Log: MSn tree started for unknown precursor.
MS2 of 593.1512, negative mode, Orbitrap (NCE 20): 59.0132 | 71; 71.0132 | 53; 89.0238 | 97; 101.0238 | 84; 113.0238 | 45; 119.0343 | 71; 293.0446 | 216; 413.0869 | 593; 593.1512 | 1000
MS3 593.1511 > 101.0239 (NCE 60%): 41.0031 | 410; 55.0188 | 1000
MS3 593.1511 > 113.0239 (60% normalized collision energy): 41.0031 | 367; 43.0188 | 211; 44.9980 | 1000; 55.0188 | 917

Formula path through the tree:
C27H29O15- -(C23H24O12)-> C4H5O3-
C27H29O15- -(C22H24O12)-> C5H5O3-
Q: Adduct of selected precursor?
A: [M-H]-
Q: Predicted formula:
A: C27H30O15
Q: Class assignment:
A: Flavonoids
Q: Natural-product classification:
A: Shikimates and Phenylpropanoids; Flavonoids; Flavones
Q: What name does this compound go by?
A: Meloside A
Q: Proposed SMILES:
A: O=c1cc(-c2ccc(O)cc2)oc2cc(O)c(C3OC(CO)C(O)C(O)C3OC3OC(CO)C(O)C(O)C3O)c(O)c12
